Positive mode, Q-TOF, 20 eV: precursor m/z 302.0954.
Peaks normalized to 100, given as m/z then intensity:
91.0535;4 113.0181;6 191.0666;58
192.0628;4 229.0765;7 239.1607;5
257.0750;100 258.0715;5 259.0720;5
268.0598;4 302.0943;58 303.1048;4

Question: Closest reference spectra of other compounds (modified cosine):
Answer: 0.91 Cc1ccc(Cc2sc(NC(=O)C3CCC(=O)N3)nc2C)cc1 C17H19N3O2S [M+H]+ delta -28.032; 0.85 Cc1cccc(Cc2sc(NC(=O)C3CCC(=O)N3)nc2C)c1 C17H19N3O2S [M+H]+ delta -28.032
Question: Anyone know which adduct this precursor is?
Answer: [M+H]+
Question: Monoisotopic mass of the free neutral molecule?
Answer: 301.0885
Question: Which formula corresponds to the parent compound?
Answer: C15H15N3O2S
Question: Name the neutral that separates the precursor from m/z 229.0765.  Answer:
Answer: C2H3NO2
Question: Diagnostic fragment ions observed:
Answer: 91.0535 = benzyl/tropylium
Question: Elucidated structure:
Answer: c1ccccc1Cc1csc(NC(=O)C2CCC(=O)N2)n1
Question: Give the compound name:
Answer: (2R)-N-(4-benzyl-1,3-thiazol-2-yl)-5-oxopyrrolidine-2-carboxamide
